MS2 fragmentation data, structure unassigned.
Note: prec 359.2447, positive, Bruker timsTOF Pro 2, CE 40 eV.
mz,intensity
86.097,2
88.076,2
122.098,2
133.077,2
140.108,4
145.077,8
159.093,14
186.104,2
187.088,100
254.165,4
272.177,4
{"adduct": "[M+H]+", "formula": "C20H30N4O2", "smiles": "O1CCN(C(C)(CC)CNC(=O)CCCc2nc3ccccc3[nH]2)CC1"}
